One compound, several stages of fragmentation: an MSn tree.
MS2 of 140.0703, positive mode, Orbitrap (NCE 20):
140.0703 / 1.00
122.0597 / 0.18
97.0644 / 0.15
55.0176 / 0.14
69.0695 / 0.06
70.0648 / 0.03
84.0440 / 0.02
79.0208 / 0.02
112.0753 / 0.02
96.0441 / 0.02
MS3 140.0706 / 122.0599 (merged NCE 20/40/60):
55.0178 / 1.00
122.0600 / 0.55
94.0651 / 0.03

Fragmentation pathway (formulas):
C7H10NO2+, minus H2O gives C7H8NO+
- Give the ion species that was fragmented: [M+H]+
- What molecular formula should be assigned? C7H9NO2
- Molecule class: Organoheterocyclic compounds > Pyrrolizidines > Pyrrolizidinones
- In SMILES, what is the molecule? O=C1CCC2CCC(=O)N12
- Name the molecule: Rolziracetam
